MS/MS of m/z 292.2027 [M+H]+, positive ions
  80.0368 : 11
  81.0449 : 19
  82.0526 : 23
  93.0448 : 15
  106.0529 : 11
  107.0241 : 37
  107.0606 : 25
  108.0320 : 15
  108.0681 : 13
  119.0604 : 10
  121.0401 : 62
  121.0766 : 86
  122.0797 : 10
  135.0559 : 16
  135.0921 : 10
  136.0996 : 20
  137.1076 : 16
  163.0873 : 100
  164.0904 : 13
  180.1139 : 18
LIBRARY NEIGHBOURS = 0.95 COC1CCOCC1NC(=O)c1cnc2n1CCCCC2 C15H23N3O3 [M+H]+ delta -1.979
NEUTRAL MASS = 291.1947
CANDIDATE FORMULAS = C13H26FN3O3 (-1.4 ppm), C16H25N3O2 (+2.6 ppm), C9H22FN9O (+7.9 ppm), C11H23F2N7 (-9.9 ppm); 9 CHNOPSFCl formulas within 10 ppm
FORMULA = C16H25N3O2
GROUPS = amide, alcohol, imidazole
SMILES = CC(C)(O)C(NC(=O)c1cnc2n1CCCCC2)C1CC1
NAME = N-(1-cyclopropyl-2-hydroxy-2-methylpropyl)-5H,6H,7H,8H,9H-imidazo[1,2-a]azepine-3-carboxamide
INSTRUMENT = Bruker timsTOF Pro 2
COLLISION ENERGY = 60 eV
CCS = 174.1
